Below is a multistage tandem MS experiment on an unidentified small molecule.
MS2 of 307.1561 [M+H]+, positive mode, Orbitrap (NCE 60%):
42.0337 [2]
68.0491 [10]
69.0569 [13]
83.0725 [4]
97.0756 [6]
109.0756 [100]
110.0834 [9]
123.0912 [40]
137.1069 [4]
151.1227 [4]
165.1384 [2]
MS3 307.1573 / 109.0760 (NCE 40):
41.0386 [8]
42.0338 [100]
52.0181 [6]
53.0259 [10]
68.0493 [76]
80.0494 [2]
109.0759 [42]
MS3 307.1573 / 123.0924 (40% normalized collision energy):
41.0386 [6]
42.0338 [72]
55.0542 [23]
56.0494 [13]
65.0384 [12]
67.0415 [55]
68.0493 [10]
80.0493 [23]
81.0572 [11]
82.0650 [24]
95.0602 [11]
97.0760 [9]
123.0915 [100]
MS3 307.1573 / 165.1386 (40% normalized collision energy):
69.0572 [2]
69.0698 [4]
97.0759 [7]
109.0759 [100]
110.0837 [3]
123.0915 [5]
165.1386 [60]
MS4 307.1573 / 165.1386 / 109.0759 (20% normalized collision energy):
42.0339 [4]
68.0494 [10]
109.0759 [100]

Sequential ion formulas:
C17H24ClN2O+, minus C11H15ClO gives C6H9N2+
C17H24ClN2O+, minus C10H13ClO gives C7H11N2+
C17H24ClN2O+, minus C7H7ClO gives C10H17N2+, minus C4H8 gives C6H9N2+
{"formula": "C17H23ClN2O", "smiles": "Cc1ccc(OCCCCCc2c(C)n[nH]c2C)c(Cl)c1"}
